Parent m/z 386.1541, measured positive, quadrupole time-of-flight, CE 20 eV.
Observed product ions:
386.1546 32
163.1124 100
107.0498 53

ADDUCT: [M+H]+
FORMULA: C20H23N3O3S
PRECURSOR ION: C20H24N3O3S+
GROUPS: sulfone, benzene ring, pyrimidine
SMILES: O=S(C)(=O)c1ccc2ncnc(NCc3ccc(OCC(C)C)cc3)c2c1
